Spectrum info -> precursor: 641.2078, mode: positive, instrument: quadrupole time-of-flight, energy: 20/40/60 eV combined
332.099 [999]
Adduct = [2M+Na]+
Formula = C15H14F3N3O
